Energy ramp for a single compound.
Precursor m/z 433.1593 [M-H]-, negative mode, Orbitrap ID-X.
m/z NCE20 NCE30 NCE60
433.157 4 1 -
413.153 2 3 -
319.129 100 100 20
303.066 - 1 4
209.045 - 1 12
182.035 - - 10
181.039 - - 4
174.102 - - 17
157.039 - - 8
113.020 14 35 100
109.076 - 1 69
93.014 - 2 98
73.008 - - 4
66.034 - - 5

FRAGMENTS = 209.045 C11H5N4O-; 113.020 C6H3F2-; 109.076 C6H9N2-; 93.014 C6H2F-
FORMULA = C23H20F2N6O
SMILES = Cc1nn(-c2ccc(Nc3ccc(NC(=O)c4c(F)cccc4F)cc3)nn2)c(C)c1C
